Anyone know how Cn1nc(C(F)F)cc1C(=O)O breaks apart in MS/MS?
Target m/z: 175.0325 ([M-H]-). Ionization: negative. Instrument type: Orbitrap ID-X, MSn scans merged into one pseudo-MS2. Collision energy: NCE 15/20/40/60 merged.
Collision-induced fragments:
44.998 21 CHO2-
52.019 26
54.035 494
76.000 662
131.042 999 C5H5F2N2-
175.032 146 C6H5F2N2O2-
